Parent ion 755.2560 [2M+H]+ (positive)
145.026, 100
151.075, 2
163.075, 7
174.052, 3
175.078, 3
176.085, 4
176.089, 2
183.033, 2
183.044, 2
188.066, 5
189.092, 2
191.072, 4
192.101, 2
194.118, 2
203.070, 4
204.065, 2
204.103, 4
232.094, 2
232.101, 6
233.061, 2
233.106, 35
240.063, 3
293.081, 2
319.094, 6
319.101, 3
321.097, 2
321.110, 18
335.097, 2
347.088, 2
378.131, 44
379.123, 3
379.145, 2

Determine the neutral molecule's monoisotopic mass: 377.1239
Give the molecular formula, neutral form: C20H18F3NO3
Proposed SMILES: Fc1cc(CN(C)Cc2cc(=O)oc3cc(O)c(CC)cc23)cc(F)c1F
MS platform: Bruker timsTOF Pro 2
CE: 60 eV
CCS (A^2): 256.0
